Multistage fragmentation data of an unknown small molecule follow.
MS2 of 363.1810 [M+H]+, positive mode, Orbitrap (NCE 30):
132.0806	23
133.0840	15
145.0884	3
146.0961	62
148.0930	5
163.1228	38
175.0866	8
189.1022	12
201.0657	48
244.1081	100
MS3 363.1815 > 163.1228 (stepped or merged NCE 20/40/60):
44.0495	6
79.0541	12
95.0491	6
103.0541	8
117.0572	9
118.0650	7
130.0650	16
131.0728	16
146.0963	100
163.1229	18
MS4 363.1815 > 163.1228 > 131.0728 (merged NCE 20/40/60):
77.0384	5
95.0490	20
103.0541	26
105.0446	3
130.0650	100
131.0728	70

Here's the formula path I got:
C21H23N4O2+ -(C11H8N2O2)-> C10H15N2+ -(CH6N)-> C9H9N+
Question: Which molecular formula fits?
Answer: C21H22N4O2
Question: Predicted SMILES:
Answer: Cn1c(=O)ccc2ccc(NC(=O)NCCN3CCc4ccccc43)cc21
